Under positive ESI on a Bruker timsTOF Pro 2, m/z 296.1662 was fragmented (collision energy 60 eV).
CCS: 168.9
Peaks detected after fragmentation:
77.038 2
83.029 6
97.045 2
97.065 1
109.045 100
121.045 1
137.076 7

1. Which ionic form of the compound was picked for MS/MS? [M+H]+
2. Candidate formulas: C16H22FNO3 (+1.9 ppm), C10H23FN5O2P (+5.4 ppm), C14H19F2N5 (-6.5 ppm), C14H22ClN5 (+8.6 ppm); 17 CHNOPSFCl formulas within 10 ppm
3. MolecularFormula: C16H22FNO3
4. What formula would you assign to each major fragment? 137.076 C9H10F+; 109.045 C7H6F+
5. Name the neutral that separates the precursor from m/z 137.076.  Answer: C7H13NO3
6. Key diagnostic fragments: 109.045 = fluorobenzyl
7. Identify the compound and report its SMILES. CC(C)(C(=O)NCC1(O)CCOCC1)c1cccc(F)c1
